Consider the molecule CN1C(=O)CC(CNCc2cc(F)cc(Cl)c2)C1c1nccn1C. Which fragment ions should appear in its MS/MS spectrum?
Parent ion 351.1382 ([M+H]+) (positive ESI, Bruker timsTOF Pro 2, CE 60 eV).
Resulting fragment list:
ProductMz: 143.006 121.077 83.061 106.053 149.072 98.061 107.030 107.061 119.061 108.037
Rel. Int.: 100 48 17 5 4 4 4 4 2 2
